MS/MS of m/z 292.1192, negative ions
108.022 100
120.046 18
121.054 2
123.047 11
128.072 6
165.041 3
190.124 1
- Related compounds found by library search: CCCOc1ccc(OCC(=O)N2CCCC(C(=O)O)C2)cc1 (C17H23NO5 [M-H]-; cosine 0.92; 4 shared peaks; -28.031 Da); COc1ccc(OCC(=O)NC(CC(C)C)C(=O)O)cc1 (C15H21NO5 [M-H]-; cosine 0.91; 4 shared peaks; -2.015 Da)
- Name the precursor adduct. [M-H]-
- Formula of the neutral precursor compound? C15H19NO5
- Best-matching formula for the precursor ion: C15H18NO5-
- Ring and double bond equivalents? 7
- Canonical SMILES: COc1ccc(OCC(=O)N2CCCC(C(=O)O)C2)cc1
- Instrument: Bruker timsTOF Pro 2
- Which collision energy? 40 eV
- CCS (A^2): 172.3
